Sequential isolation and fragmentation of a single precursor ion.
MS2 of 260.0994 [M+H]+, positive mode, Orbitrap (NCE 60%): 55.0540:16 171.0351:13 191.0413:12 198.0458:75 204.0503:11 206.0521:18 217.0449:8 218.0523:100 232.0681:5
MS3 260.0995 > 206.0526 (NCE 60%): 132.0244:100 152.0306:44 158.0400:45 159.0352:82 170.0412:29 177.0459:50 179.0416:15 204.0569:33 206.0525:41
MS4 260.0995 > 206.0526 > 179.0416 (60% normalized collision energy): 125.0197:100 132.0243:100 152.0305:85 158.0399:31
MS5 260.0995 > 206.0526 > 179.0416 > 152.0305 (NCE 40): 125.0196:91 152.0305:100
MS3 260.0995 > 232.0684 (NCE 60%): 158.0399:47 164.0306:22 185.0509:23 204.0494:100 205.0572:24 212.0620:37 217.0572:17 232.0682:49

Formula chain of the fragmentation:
C14H12F2N3+ -(C4H6)-> C10H6F2N3+ -(CHN)-> C9H5F2N2+ -(CHN)-> C8H4F2N+
C14H12F2N3+ -(C2H4)-> C12H8F2N3+
Question: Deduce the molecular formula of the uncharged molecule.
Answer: C14H11F2N3
Question: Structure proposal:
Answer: c1c(F)cc2c(N3CCCC3)c(C#N)cnc2c1F
Question: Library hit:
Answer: 6,8-difluoro-4-(pyrrolidin-1-yl)quinoline-3-carbonitrile
